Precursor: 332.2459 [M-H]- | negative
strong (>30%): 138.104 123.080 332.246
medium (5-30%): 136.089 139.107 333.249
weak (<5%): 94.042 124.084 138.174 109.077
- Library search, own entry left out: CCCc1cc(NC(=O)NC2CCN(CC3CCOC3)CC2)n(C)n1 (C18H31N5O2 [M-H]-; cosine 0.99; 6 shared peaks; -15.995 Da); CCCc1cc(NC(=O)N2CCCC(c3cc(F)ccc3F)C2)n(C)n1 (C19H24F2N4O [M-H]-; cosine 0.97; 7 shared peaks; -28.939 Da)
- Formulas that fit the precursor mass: C18H31N5O (+0.9 ppm), C18H39NS2 (+2.4 ppm), C15H32FN5O2 (-2.5 ppm), C17H36ClN3O (-4.5 ppm); 8 CHNOPSFCl formulas within 10 ppm
- Empirical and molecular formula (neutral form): C18H31N5O
- Identify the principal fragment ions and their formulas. 138.104 C7H12N3-; 136.089 C7H10N3-; 94.042 C4H4N3-
- What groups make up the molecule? tertiary amine; urea; pyrrolidine; pyrazole
- Inferred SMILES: CCCc1cc(NC(=O)NC2CCN(CC3CCCC3)C2)n(C)n1
- Which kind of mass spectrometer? Bruker timsTOF Pro 2
- CE: stepped 20/40/60 eV
- Collision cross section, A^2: 201.8
